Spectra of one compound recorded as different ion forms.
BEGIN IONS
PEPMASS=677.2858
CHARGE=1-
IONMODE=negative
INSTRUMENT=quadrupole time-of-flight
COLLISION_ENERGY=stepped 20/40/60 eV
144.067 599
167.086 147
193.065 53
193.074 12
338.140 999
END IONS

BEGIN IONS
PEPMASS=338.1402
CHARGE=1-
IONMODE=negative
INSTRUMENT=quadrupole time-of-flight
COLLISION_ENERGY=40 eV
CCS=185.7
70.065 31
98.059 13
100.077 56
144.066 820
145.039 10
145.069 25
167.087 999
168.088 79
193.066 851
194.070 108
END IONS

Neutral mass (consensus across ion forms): 339.1465 from 677.2858 as [2M-H]-; 339.1475 from 338.1402 as [M-H]-
Candidate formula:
C20H21NO4
Annotate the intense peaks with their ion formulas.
from the [M-H]- precursor, 193.066 C14H9O-, 167.087 C13H11-, 144.066 C6H10NO3-, 100.077 C5H10NO-, 70.065 C4H8N-
SMILES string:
O=C(O)CC1CN(C(=O)Cc2ccc(-c3ccccc3)cc2)CCO1
